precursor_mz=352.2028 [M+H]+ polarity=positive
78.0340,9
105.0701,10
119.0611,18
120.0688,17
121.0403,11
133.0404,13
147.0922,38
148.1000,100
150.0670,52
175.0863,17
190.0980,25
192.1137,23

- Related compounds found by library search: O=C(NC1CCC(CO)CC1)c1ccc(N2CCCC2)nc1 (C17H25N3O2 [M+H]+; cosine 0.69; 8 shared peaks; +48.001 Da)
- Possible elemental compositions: C16H28F3N3S (-0.2 ppm), C21H25N3O2 (+2.4 ppm), C14H30FN5S2 (+8.1 ppm); 31 CHNOPSFCl formulas within 10 ppm
- MolecularFormula: C21H25N3O2
- How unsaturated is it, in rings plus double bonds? 11
- Which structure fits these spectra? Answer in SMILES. COc1ccccc1C1(CNC(=O)c2ccc(N3CCCC3)nc2)CC1
- Which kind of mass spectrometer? Bruker timsTOF Pro 2
- CE: 60 eV
- CCS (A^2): 194.5
